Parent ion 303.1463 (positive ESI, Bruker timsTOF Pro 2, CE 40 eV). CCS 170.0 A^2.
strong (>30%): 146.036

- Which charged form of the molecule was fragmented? [M+H]+
- Which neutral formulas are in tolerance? C15H18N4O3 (+3.8 ppm), C10H24FN2O5P (-5.5 ppm), C11H22F3N2O2P (+6.4 ppm), C10H16F2N8O (-8.2 ppm), C12H24F2O4S (+8.9 ppm); 32 CHNOPSFCl formulas within 10 ppm
- Which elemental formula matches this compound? C15H18N4O3
- Annotate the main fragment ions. 146.036 C7H4N3O+
- Structure, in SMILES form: O=C(NC1CC(O)C12CCOCC2)c1cnn2ncccc12
